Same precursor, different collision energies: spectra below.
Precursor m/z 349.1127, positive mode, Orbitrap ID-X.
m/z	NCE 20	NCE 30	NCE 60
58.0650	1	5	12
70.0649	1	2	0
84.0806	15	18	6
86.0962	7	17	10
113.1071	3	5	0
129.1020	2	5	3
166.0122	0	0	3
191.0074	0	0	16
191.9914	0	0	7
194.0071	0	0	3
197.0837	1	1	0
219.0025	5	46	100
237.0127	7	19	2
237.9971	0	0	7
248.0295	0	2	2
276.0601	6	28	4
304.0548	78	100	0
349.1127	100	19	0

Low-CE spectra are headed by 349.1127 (C16H18FN4O2S+); high-CE spectra are headed by 219.0025 (C10H4FN2OS+).
{"adduct": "[M+H]+", "fragments": "304.0548 C14H11FN3O2S+; 276.0601 C13H11FN3OS+; 219.0025 C10H4FN2OS+; 191.0074 C9H4FN2S+; 86.0962 C5H12N+; 84.0806 C5H10N+; 58.0650 C3H8N+", "formula": "C16H17FN4O2S", "smiles": "CN(C)CCCN(C(=O)c1ccno1)c1nc2ccc(F)cc2s1"}
